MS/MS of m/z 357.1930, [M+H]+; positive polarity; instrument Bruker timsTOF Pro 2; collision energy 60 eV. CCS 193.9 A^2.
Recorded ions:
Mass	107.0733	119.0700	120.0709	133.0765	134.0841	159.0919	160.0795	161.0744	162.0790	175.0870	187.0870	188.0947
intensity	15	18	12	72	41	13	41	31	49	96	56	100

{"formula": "C19H24N4O3", "smiles": "CCCCC(Nc1ccc2c(c1)CCC(=O)N2)C(=O)Nc1cc(C)on1"}
